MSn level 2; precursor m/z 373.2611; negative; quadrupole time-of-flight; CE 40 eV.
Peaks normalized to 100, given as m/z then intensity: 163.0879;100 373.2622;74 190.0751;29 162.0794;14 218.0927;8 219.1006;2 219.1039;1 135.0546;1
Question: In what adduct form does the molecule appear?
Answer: [M-H]-
Question: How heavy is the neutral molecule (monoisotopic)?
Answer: 374.2682
Question: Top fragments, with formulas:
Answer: 218.0927 C11H12N3O2-; 190.0751 C10H10N2O2-; 163.0879 C9H11N2O-; 162.0794 C9H10N2O-
Question: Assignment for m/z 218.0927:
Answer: C11H12N3O2-
Question: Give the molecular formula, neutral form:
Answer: C21H34N4O2
Question: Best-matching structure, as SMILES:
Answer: CC1CCN(C(CNC(=O)c2c[nH]c(C(=O)N3CCCC3)c2)C(C)C)CC1
